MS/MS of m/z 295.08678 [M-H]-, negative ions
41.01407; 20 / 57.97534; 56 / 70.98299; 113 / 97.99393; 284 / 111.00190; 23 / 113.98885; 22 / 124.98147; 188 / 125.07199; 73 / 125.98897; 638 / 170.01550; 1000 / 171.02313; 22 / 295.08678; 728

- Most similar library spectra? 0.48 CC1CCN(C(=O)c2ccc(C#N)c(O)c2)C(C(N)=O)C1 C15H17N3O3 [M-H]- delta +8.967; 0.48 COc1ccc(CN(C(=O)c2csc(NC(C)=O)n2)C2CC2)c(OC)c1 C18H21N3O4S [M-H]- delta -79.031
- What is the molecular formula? C12H16N4O3S
- What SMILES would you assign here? c1nc(C(=O)OCC)c2sc(NCC3CCCO3)nn12
- Instrument: Orbitrap ID-X
- Energy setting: NCE 20/30/60 merged
